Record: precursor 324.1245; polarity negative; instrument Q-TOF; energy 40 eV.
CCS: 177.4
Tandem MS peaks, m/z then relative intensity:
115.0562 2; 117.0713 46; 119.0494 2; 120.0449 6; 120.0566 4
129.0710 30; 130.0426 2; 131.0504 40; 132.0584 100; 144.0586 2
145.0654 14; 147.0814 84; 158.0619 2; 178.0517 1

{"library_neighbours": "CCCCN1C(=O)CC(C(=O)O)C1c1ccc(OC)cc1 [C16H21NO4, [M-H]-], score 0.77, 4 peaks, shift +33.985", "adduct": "[M-H]-", "neutral_mass": "325.1314", "candidate_formulas": "C11H21ClFN5O3 (+0.2 ppm), C19H19NO4 (+1.1 ppm), C17H24FNS2 (-5.1 ppm), C13H21F2NO6 (-5.9 ppm); 46 CHNOPSFCl formulas within 10 ppm", "formula": "C19H19NO4", "precursor_ion": "C19H18NO4-", "smiles": "COc1cccc2c1CCN(C(=O)c1cccc(C(=O)O)c1)CC2"}
